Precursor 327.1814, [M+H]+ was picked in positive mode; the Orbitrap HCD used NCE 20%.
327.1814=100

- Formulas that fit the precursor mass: C18H22N4O2 (-0.5 ppm), C11H22N10S (-2.6 ppm), C15H28F2O3S (+4.3 ppm); 17 CHNOPSFCl formulas within 5 ppm
- Which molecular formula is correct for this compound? C18H22N4O2
- Unsaturation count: 10
